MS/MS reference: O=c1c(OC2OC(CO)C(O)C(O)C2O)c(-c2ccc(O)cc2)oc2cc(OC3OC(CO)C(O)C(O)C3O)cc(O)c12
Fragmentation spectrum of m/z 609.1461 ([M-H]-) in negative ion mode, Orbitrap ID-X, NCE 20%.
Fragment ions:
285.040/43 [C15H9O6-]|327.049/4 [C17H11O7-]|446.085/8 [C21H18O11-]|447.092/81 [C21H19O11-]|489.104/5 [C23H21O12-]|609.146/100 [C27H29O16-]
